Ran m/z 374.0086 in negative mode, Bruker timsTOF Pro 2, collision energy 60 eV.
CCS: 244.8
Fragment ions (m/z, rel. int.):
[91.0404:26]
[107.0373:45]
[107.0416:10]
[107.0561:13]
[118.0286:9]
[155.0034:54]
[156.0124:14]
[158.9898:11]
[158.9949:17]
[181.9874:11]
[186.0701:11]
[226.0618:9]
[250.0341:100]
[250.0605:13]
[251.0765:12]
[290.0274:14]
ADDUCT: [M+Cl]-
FORMULA: C15H14FNO3S2
GROUPS: amide; thioether; benzene ring; aryl fluoride
SMILES: CSCC(=O)Nc1ccc(S(=O)(=O)c2ccc(F)cc2)cc1
